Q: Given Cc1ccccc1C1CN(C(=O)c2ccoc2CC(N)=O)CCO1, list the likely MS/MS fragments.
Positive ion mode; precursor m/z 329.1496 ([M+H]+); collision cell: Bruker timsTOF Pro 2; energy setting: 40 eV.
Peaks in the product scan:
      M/Z Intensity
   95.013         5
   96.045         4
  105.071         5
  109.029        36
  117.071         4
  124.040       100
  133.089         5
  135.008        13
  152.035         4
  178.123        18
  199.076         4
  211.076         5
